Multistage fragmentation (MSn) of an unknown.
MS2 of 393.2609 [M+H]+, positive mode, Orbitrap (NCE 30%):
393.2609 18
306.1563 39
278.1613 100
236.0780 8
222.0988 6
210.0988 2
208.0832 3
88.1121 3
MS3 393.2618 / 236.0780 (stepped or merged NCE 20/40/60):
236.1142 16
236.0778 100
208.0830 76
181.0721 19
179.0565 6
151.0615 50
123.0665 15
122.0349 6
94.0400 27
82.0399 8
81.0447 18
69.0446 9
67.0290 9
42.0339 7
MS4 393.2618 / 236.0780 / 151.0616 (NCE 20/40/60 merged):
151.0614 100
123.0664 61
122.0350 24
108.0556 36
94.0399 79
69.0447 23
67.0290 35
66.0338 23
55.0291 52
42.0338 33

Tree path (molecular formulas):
C19H33N6O3+, minus C10H23N gives C9H10N5O3+, minus C3H3NO2 gives C6H7N4O+
{"formula": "C19H32N6O3", "smiles": "CC(C)CCNC(=O)Cn1c(NCCC(C)C)nc2c1c(=O)n(C)c(=O)n2C"}
